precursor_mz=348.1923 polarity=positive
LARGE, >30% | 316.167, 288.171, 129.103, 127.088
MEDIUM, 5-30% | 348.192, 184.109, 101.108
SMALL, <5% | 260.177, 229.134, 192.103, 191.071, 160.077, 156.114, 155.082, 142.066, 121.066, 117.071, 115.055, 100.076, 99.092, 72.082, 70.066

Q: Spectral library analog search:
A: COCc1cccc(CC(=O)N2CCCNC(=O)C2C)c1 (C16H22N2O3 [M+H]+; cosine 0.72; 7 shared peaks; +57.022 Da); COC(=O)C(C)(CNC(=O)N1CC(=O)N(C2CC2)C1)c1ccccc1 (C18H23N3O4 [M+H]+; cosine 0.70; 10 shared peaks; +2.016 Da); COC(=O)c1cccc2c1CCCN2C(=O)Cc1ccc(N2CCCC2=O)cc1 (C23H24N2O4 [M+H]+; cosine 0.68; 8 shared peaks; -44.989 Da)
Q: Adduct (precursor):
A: [M+H]+
Q: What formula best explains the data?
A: C18H25N3O4
Q: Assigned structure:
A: COC(=O)C(C)(CNC(=O)N1CC(=O)N(C)C(C)C1)c1ccccc1
Q: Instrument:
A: Bruker timsTOF Pro 2
Q: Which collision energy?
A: stepped 20/40/60 eV
Q: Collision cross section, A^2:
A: 183.3
